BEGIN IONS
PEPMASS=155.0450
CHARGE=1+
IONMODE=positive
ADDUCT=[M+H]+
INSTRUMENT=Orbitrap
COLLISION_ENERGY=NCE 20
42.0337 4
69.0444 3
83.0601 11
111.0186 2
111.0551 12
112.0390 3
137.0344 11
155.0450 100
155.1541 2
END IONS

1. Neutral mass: 154.0378
2. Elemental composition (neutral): C6H6N2O3
3. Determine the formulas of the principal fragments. 137.0344 C6H5N2O2+, 111.0551 C5H7N2O+, 83.0601 C4H7N2+
4. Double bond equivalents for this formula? 5
